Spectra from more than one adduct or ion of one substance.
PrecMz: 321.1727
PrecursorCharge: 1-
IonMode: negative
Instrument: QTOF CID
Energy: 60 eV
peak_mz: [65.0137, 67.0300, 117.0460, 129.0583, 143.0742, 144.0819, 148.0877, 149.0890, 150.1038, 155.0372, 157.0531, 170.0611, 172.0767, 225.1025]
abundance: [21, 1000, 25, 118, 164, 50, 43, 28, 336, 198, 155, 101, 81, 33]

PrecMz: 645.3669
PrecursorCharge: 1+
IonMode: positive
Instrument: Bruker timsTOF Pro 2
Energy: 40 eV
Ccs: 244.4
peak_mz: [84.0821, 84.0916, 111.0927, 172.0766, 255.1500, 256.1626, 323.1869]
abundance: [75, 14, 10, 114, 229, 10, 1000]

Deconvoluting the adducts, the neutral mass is 322.1800 from 321.1727 as [M-H]-, 322.1798 from 645.3669 as [2M+H]+.
Based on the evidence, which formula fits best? C19H22N4O. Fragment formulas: from the [M-H]- precursor, 170.0611 C11H8NO-, 150.1038 C8H12N3-, 143.0742 C10H9N-, 129.0583 C9H7N-, 67.0300 C3H3N2-. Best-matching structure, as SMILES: CCc1cccc2c(C(=O)N3CCCC(n4ccnc4)C3)c[nH]c12.
